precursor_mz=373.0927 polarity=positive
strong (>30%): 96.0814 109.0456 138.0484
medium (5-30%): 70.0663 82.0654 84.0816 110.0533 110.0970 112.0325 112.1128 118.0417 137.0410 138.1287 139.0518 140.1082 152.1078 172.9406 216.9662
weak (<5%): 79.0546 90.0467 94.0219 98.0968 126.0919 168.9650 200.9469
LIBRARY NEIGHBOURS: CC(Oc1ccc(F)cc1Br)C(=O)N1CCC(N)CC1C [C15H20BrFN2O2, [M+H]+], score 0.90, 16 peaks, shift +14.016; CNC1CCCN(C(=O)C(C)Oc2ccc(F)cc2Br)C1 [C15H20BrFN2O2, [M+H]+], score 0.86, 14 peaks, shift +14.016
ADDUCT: [M+H]+
NEUTRAL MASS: 372.0849
FORMULA: C16H22BrFN2O2
FRAGMENTS: 172.9406 C6H3BrF+; 138.0484 C8H7FO+; 137.0410 C8H6FO+; 112.1128 C7H14N+; 110.0970 C7H12N+; 110.0533 C7H7F+; 109.0456 C7H6F+; 96.0814 C6H10N+
DIAGNOSTIC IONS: 109.0456 = fluorobenzyl; 84.0816 = tetrahydropyridinium (piperidine type)
SMILES: CC(Oc1ccc(F)cc1Br)C(=O)N1CCCC(C(C)N)C1
INSTRUMENT: Bruker timsTOF Pro 2
COLLISION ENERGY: 60 eV
CCS: 173.2
